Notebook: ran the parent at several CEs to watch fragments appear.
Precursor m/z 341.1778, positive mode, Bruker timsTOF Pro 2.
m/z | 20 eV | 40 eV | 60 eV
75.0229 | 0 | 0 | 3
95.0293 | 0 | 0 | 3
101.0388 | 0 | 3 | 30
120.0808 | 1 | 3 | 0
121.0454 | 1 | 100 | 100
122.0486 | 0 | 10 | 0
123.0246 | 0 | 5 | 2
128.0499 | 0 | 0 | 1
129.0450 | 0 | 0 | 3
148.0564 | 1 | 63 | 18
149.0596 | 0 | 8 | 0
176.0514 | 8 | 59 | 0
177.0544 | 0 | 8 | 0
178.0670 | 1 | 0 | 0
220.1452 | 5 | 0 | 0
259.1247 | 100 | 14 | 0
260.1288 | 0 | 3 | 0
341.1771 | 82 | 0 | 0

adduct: [M+H]+
fragments: 259.1247 C15H16FN2O+; 176.0514 C10H7FNO+; 148.0564 C9H7FN+
formula: C19H21FN4O
smiles: Cc1cnn(CC2CCCN2Cc2coc(-c3cccc(F)c3)n2)c1
